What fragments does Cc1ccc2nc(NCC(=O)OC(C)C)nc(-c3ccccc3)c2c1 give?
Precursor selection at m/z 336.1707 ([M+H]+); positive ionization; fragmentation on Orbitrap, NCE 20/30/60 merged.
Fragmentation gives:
strong (>30%): 248.1181 [C16H14N3+] 294.1236 [C17H16N3O2+] 336.1701 [C20H22N3O2+]
medium (5-30%): 219.0918 [C15H11N2+] 237.1022
weak (<5%): 221.1074 [C15H13N2+]
